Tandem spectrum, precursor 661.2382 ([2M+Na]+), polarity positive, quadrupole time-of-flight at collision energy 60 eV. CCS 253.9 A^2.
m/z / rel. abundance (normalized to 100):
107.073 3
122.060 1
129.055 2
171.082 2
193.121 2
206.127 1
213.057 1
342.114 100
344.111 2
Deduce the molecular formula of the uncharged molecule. C17H21NO3S. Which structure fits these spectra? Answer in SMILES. COc1ccc(C(C)C)cc1S(=O)(=O)Nc1ccccc1C. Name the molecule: 2-methoxy-N-(2-methylphenyl)-5-(propan-2-yl)benzene-1-sulfonamide.
